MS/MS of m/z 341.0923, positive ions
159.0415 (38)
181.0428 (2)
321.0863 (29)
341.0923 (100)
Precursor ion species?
[M+H]+
Exact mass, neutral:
340.0857
MolecularFormula:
C16H15F3N2OS
Annotate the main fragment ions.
321.0863 C16H15F2N2OS+; 159.0415 C8H6F3+
Which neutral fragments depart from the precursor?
FH (hydrogen fluoride) to 321.0863
Elucidated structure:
O=c1nc(SCc2ccc(C(F)(F)F)cc2)c2c([nH]1)CCCC2
MS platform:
Orbitrap ID-X
CE:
NCE 20%
